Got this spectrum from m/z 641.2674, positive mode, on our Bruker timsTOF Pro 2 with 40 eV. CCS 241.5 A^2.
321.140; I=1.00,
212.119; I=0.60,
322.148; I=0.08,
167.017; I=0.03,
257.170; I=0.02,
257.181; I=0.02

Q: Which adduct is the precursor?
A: [2M+H]+
Q: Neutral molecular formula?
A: C15H20N4O2S
Q: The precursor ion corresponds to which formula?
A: C30H41N8O4S2+
Q: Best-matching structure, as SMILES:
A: Cc1cncnc1NCc1ccc(CS(=O)(=O)N(C)C)cc1
Q: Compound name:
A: N,N-dimethyl-1-(4-{[(5-methylpyrimidin-4-yl)amino]methyl}phenyl)methanesulfonamide
